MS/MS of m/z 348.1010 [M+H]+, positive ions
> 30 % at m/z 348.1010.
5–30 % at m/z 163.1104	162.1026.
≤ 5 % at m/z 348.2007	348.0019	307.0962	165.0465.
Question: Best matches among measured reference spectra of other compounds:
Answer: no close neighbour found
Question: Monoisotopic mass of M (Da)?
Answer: 347.0940
Question: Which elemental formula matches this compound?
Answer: C16H17N3O4S
Question: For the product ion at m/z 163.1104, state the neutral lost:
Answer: C7H5O4S
Question: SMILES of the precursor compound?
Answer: O=S(=O)(Nc1ccc(N2CCCC2)nc1)c1cccc2c1OCO2
Question: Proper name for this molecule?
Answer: N-[6-(pyrrolidin-1-yl)pyridin-3-yl]-1,3-dioxaindane-4-sulfonamide
Question: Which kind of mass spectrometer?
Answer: Orbitrap ID-X
Question: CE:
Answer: NCE 20%
